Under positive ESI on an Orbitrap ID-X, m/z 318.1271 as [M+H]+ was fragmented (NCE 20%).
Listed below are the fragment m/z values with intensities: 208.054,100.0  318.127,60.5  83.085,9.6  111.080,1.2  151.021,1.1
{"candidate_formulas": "C16H19N3O2S (+0.1 ppm), C11H19F4N3OS (+4.2 ppm), C18H20ClNO2 (+4.9 ppm); 24 CHNOPSFCl formulas within 5 ppm", "formula": "C16H19N3O2S", "smiles": "CC(=O)Nc1ccc2nc(NC(=O)C3CCCCC3)sc2c1"}
